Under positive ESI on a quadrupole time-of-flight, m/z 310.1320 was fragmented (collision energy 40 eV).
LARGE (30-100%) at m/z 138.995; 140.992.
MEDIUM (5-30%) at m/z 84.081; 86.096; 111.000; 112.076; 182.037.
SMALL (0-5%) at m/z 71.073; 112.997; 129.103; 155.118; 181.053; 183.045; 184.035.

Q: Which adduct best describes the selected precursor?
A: [M+NH4]+
Q: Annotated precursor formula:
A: C15H21ClN3O2+
Q: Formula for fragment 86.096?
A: C5H12N+
Q: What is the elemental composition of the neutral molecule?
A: C15H17ClN2O2
Q: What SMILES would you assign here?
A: CCOc1cc(Cl)ccc1NC(=O)C1(C#N)CCCC1
